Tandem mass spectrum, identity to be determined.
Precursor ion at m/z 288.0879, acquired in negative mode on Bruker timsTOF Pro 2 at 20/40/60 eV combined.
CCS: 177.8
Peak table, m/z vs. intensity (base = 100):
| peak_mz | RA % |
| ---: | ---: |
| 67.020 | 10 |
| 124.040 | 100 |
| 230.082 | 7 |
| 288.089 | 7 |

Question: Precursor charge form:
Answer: [M-H]-
Question: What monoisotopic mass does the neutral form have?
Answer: 289.0950
Question: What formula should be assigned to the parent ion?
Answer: C15H14NO5-
Question: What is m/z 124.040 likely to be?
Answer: C6H6NO2-
Question: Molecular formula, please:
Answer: C15H15NO5
Question: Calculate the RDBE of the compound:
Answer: 9
Question: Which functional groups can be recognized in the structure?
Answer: carboxylic acid; amide; benzene ring; furan
Question: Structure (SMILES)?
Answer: CN(Cc1ccc(OCC(=O)O)cc1)C(=O)c1ccco1
Question: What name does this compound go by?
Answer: 2-(4-{[1-(furan-2-yl)-N-methylformamido]methyl}phenoxy)acetic acid
